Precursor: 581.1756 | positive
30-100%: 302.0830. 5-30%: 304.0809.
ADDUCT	[2M+Na]+
NEUTRAL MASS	279.0929
FORMULA	C14H17NO3S
PRECURSOR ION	C28H34N2NaO6S2+
INSTRUMENT	Bruker timsTOF Pro 2
COLLISION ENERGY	20 eV
CCS	243.0
